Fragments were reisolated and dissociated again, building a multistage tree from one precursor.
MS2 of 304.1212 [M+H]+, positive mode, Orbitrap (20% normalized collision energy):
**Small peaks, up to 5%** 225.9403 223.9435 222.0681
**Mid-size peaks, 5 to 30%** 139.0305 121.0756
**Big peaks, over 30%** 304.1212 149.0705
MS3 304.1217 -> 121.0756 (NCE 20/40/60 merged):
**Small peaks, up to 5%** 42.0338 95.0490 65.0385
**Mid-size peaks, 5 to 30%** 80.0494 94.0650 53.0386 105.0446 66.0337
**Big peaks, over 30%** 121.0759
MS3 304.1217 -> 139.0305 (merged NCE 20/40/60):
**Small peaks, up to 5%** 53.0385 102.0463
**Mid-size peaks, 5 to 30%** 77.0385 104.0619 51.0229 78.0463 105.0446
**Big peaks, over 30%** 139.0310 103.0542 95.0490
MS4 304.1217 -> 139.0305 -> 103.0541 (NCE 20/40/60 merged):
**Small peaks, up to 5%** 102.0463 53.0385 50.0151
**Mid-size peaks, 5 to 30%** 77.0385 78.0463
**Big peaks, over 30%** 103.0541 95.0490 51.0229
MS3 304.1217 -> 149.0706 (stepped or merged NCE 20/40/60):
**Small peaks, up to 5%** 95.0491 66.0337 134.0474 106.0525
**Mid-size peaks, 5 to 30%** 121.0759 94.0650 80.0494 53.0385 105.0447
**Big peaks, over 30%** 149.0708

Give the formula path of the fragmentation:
C16H19ClN3O+ -(C9H10ClNO)-> C7H9N2+
C16H19ClN3O+ -(C8H11N3O)-> C8H8Cl+ -(ClH)-> C8H7+
C16H19ClN3O+ -(C8H10ClN)-> C8H9N2O+
- Which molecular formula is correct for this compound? C16H18ClN3O
- Any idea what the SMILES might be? Cn1cc(C2CC2C(=O)NCCc2ccc(Cl)cc2)cn1
